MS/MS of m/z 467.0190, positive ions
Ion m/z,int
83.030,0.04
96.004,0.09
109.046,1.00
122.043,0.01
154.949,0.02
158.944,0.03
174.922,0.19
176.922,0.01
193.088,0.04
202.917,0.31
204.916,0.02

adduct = [M+H]+
neutral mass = 466.0111
formula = C18H16BrFN4O3S
fragments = 193.088 C9H10FN4+, 109.046 C7H6F+
smiles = O=C(CCS(=O)(=O)c1cccc(Br)c1)Nc1ncn(Cc2cccc(F)c2)n1
instrument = Bruker timsTOF Pro 2
collision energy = 60 eV
ccs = 205.5
